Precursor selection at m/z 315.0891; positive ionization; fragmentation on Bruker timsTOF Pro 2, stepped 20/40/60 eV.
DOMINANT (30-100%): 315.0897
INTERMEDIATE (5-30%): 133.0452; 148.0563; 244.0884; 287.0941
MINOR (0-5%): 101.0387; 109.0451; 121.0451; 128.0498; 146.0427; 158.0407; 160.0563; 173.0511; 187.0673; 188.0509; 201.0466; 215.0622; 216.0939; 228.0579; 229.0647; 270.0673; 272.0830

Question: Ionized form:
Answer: [M+H]+
Question: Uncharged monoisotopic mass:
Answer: 314.0815
Question: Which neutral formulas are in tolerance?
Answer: C15H11FN4O3 (+1.0 ppm), C14H16ClFN2O3 (-4.9 ppm), C8H16FN4O6P (+8.5 ppm); 63 CHNOPSFCl formulas within 10 ppm
Question: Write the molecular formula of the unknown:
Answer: C15H11FN4O3
Question: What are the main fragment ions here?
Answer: 287.0941 C14H12FN4O2+
Question: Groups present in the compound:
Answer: benzene ring; pyrimidine; aryl fluoride
Question: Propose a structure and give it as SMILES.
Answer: Cn1c(=O)[nH]c(=O)c2nc(C=Cc3ccc(F)cc3)c(O)nc21
